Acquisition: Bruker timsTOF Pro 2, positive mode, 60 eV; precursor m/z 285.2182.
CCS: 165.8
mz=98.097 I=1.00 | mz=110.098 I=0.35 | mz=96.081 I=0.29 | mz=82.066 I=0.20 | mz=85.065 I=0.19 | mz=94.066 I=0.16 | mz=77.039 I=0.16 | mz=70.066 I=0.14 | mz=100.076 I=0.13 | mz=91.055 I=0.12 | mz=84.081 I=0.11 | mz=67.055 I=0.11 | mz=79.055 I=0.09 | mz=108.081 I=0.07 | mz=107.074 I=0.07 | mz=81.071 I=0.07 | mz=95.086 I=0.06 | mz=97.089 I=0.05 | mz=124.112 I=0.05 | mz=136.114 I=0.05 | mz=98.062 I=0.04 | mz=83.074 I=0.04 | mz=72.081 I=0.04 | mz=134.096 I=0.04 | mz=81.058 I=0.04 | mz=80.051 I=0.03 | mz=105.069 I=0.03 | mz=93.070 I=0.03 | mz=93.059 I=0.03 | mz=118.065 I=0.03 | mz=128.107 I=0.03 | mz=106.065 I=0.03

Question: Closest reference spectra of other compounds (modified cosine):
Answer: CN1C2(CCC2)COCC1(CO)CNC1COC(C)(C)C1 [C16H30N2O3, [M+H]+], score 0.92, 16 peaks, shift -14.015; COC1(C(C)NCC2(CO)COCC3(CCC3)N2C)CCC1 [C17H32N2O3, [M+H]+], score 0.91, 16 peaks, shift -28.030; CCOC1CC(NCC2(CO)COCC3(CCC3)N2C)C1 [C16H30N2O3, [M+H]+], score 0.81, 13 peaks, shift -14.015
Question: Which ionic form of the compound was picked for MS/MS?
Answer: [M+H]+
Question: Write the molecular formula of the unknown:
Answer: C15H28N2O3
Question: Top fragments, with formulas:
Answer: 110.098 C7H12N+, 98.097 C6H12N+, 96.081 C6H10N+, 85.065 C5H9O+, 82.066 C5H8N+
Question: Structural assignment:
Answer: CN1C2(CCC2)COCC1(CO)CNCC1(O)CCC1
